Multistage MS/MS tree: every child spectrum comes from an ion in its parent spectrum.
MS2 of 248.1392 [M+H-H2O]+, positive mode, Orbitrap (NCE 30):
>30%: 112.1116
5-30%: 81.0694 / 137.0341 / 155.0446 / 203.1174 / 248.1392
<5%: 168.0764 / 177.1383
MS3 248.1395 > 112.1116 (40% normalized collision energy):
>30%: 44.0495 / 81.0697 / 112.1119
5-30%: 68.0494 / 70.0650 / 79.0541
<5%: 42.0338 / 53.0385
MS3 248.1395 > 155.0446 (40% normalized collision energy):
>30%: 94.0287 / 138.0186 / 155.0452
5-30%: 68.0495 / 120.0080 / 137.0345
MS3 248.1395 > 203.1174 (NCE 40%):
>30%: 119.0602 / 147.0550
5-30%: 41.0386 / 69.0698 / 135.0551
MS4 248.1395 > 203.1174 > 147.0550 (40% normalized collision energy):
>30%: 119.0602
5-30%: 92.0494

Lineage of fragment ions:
C13H18N3O2+ -(C6H4N2O2)-> C7H14N+
C13H18N3O2+ -(CH3NO)-> C12H15N2O+ -(C4H8)-> C8H7N2O+
{"formula": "C13H19N3O3", "smiles": "CN(CC1(O)CCCC1)C(=O)c1cc(C(N)=O)c[nH]1", "name": "N2-[(1-hydroxycyclopentyl)methyl]-N2-methyl-1H-pyrrole-2,4-dicarboxamide"}
